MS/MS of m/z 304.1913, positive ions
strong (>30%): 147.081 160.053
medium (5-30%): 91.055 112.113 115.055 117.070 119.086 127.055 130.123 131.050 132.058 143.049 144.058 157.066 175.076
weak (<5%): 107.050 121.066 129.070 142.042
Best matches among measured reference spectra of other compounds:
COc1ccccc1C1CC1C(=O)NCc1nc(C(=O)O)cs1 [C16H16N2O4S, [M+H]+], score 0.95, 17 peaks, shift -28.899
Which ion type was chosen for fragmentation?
[M+H]+
Neutral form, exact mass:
303.1834
Formula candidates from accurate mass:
C15H26FNO4 (-1.9 ppm), C18H25NO3 (+1.9 ppm), C16H24F3NO (+10.0 ppm); 12 CHNOPSFCl formulas within 10 ppm
Predicted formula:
C18H25NO3
Major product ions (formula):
175.076 C11H11O2+; 160.053 C10H8O2+; 157.066 C11H9O+; 147.081 C10H11O+; 144.058 C10H8O+; 132.058 C9H8O+; 115.055 C9H7+; 91.055 C7H7+
Which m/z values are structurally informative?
91.055 = benzyl/tropylium
What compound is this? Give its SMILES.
COc1ccccc1C1CC1C(=O)N1CC(C)OC(C)(C)C1
MS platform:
Bruker timsTOF Pro 2
CE:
40 eV
Collision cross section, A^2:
173.3
